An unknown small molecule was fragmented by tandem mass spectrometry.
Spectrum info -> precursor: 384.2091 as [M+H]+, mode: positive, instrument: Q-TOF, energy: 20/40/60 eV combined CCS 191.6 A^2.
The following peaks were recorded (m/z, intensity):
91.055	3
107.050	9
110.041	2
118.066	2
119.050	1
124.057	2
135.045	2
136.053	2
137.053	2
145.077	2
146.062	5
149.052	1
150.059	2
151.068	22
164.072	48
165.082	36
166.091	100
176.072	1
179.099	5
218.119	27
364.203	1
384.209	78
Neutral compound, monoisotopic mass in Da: 383.2009
Can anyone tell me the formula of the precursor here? C22H27FN3O2+
MS2 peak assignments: 218.119 C13H16NO2+; 166.091 C9H11FN2+; 165.082 C9H10FN2+; 164.072 C9H10NO2+; 151.068 C8H8FN2+
Q: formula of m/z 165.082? C9H10FN2+
From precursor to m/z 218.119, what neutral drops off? C9H11FN2
What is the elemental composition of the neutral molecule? C22H26FN3O2
Determine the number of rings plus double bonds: 11
Functional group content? amide; aniline nitrogen; benzene ring; aryl fluoride
Best-matching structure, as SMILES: CN1CCN(Cc2ccccc2OCC(=O)NCC2CC2)c2cc(F)ccc21
